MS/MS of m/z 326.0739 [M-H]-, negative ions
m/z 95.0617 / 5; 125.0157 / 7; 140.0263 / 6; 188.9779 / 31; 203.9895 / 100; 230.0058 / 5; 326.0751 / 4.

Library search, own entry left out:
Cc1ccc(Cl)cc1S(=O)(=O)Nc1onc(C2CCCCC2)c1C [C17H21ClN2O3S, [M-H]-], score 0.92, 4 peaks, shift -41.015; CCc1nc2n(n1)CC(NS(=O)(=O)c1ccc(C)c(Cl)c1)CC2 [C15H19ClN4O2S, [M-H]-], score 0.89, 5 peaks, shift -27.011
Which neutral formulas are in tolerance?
C14H18ClN3O2S (+1.1 ppm), C7H17F3N3O6P (+1.4 ppm), C12H11F6N3O (+1.7 ppm), C12H11F2N5O4 (+10.0 ppm); 70 CHNOPSFCl formulas within 10 ppm
Assigned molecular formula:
C14H18ClN3O2S
Which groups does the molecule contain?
sulfonamide; benzene ring; pyrazole; aryl chloride
Give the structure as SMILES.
Cc1ccc(S(=O)(=O)NC(C)c2cn(C)nc2C)cc1Cl
Which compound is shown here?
3-chloro-N-[1-(1,3-dimethyl-1H-pyrazol-4-yl)ethyl]-4-methylbenzene-1-sulfonamide
Instrument:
Bruker timsTOF Pro 2
Collision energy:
40 eV
CCS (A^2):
173.0
